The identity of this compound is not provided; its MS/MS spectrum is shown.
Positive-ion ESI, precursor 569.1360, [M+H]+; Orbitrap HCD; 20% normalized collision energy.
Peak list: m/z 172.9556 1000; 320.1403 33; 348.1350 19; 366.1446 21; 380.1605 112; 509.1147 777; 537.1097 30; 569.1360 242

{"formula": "C28H26Cl2N4O5", "rdbe": "17", "smiles": "COC(=O)C(Cc1ccc(-n2c(=O)c3cc(N(C)C)ccc3n(C)c2=O)cc1)NC(=O)c1c(Cl)cccc1Cl", "name": "Carotegrast methyl"}
